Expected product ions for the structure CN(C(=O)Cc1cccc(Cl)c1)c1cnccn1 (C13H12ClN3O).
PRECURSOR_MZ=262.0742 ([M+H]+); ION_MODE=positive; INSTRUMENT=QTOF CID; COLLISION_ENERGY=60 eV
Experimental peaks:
intense, above 30% of base peak: [125.015 [C7H6Cl+] / 89.039 [C7H5+]]
moderate, 5-30%: [110.071 [C5H8N3+] / 99.000 / 90.047 [C7H6+] / 81.045 [C4H5N2+] / 79.030 / 69.045]
faint, below 5%: [108.057 / 95.050 / 82.053]
CCS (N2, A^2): 160.8
